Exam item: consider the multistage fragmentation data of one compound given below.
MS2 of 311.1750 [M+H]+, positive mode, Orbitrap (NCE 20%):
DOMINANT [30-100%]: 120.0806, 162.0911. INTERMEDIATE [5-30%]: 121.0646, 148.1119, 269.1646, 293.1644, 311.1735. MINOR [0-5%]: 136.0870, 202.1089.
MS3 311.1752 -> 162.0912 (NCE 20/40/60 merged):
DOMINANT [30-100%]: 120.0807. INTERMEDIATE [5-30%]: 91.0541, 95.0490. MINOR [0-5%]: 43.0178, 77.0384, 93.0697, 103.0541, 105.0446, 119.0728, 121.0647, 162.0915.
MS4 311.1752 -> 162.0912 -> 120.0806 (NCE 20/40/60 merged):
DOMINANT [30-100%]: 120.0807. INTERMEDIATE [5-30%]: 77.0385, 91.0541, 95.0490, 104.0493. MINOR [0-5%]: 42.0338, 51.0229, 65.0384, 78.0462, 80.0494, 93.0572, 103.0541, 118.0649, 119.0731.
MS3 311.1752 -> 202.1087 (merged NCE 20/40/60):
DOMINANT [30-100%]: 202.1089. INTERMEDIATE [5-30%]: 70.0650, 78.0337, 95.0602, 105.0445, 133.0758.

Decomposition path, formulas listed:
C19H23N2O2+ -(C9H11NO)-> C10H12NO+ -(C2H2O)-> C8H10N+
{"formula": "C19H22N2O2", "smiles": "CC(=O)Nc1ccc(Cc2ccc(C)c(NC(C)=O)c2)cc1C"}
